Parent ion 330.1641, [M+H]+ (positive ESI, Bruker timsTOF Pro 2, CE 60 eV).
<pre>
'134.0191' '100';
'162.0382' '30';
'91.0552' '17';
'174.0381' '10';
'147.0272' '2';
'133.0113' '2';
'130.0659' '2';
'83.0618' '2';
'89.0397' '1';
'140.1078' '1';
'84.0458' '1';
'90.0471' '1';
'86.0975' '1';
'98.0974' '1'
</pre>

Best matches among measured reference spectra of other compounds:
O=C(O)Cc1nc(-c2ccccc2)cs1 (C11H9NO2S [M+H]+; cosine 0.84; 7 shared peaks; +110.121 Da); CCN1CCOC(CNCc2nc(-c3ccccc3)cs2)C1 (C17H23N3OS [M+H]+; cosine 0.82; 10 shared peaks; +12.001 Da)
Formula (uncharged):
C18H23N3OS
What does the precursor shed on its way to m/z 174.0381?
C8H16N2O
Best-matching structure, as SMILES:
O=C(CCNCc1nc(-c2ccccc2)cs1)NC1CCCC1
What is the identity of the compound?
N-cyclopentyl-3-{[(4-phenyl-1,3-thiazol-2-yl)methyl]amino}propanamide
